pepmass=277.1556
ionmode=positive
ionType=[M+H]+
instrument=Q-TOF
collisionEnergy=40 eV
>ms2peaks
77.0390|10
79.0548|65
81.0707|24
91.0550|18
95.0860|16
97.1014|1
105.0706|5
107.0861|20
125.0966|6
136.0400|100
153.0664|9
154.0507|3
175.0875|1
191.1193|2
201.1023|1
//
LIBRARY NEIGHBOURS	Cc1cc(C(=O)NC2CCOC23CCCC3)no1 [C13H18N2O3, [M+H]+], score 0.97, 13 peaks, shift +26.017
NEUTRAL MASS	276.1474
FORMULA	C15H20N2O3
RDBE	7
SMILES	O=C(NC1CCOC12CCCC2)c1cc(C2CC2)on1
